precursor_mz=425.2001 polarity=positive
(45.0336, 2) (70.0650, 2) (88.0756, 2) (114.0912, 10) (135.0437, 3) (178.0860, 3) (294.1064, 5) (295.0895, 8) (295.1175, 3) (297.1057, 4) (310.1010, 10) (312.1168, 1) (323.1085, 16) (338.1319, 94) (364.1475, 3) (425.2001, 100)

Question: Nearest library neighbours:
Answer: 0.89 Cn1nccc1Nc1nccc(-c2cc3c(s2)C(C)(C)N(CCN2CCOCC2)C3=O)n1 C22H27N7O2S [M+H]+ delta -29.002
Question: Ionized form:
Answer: [M+H]+
Question: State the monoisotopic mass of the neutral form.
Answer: 424.1933
Question: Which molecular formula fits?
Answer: C23H28N4O2S
Question: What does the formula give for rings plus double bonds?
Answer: 12
Question: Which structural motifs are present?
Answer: alcohol, methoxy, tertiary amine, benzene ring, piperazine, thiophene, pyrimidine
Question: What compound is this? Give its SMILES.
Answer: COc1ccc(-c2nc(N3CCN(CCO)CC3)c3c4c(sc3n2)CCCC4)cc1
Question: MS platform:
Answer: Orbitrap ID-X
Question: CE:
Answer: stepped or merged NCE 20/45/60
